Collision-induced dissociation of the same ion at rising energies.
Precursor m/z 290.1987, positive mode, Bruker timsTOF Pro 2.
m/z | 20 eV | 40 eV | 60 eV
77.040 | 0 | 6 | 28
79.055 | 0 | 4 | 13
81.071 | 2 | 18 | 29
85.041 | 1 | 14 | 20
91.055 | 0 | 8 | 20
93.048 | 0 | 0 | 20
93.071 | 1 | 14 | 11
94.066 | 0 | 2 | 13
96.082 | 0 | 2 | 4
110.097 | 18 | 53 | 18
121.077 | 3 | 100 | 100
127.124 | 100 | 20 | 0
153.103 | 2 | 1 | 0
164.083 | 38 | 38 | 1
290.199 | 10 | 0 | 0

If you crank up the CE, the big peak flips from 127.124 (C7H15N2+) to 121.077 (C7H9N2+).
Q: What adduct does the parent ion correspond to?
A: [M+H]+
Q: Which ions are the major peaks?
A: 164.083 C8H10N3O+, 127.124 C7H15N2+, 121.077 C7H9N2+, 110.097 C7H12N+, 94.066 C6H8N+, 93.071 C7H9+, 91.055 C7H7+, 85.041 C3H5N2O+
Q: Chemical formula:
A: C15H23N5O
Q: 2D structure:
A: O=C(NCCc1cnc(C)cn1)N1CC(N)C2(CCC2)C1
Q: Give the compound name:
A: 8-amino-N-[2-(5-methylpyrazin-2-yl)ethyl]-6-azaspiro[3.4]octane-6-carboxamide
